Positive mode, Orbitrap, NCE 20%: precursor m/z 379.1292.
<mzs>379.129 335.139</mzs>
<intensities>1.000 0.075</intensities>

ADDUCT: [M+H]+
FORMULA: C21H18N2O5
NEUTRAL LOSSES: CO2 (carbon dioxide) to 335.139
RDBE: 14
CLASS: Alkaloids and derivatives > Camptothecins
NP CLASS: Alkaloids / Tryptophan alkaloids / Pyrroloquinoline alkaloids
SMILES: CCC1(O)C(=O)OCc2c1cc1n(c2=O)Cc2cc3c(OC)cccc3nc2-1
NAME: 9-Methoxycamptothecin
MAIN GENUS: Nothapodytes
